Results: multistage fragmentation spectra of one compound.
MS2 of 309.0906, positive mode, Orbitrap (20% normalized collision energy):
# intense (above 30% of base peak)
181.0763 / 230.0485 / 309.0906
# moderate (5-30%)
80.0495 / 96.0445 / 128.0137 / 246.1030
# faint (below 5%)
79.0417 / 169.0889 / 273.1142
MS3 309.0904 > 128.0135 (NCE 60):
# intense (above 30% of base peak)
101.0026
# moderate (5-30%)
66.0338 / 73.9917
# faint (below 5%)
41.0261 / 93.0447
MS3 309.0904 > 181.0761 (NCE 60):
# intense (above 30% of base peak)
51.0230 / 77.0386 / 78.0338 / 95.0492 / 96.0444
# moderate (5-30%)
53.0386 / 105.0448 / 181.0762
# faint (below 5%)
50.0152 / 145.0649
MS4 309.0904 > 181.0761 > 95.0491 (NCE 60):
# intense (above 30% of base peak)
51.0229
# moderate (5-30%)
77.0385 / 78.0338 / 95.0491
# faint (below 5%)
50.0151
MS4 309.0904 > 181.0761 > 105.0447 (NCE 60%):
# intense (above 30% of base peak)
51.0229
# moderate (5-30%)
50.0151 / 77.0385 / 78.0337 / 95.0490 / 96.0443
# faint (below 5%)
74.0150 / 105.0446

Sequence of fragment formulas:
C17H14ClN4+ -(C12H9N2)-> C5H5ClN2+
C17H14ClN4+ -(C5H5ClN2)-> C12H9N2+ -(C6H4)-> C6H5N2+
Ionized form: [M+H]+
What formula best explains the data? C17H13ClN4
Name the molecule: JIB 04
Structure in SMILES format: Clc1ccc(NN=C(c2ccccc2)c2ccccn2)nc1
